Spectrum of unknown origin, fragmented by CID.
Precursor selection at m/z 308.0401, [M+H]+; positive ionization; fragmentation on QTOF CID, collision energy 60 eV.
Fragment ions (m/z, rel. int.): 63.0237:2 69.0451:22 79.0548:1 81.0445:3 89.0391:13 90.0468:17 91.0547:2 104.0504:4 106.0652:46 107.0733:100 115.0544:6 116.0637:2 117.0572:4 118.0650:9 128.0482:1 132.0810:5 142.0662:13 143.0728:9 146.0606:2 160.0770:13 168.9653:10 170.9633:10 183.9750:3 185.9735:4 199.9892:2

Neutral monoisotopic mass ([M+H]+): 308.0401 - 1.0073 = 307.0328 Da
The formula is C13H14BrN3O (+2.6 ppm, RDBE 8).
Reading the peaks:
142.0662 C10H8N+, loss of C3H7BrN2O
107.0733 C7H9N+, loss of C6H6BrN2O
106.0652 C7H8N+, loss of C6H7BrN2O
90.0468 C7H6+, loss of C6H9BrN3O
69.0451 C3H5N2+, loss of C10H10BrNO
Which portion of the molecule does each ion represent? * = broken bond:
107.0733 *Nc1cc(*)ccc1C
106.0652 *Nc1cc(*)ccc1C
90.0468 *c1ccc(C)c(*)c1
69.0451 *n1cccn1
Pretty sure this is N-(5-bromo-2-methylphenyl)-3-(1H-pyrazol-1-yl)propanamide, C13H14BrN3O, SMILES Cc1ccc(Br)cc1NC(=O)CCn1cccn1.
